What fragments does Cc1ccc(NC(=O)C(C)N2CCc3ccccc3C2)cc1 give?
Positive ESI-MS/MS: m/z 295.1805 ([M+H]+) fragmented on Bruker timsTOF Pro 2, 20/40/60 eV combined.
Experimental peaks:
strong (>30%): 160.1129
medium (5-30%): 115.0548 117.0704 295.1812
weak (<5%): 91.0545 105.0703 119.0860 120.0825 128.0626 130.0658 132.0812
Ion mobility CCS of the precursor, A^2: 177.0
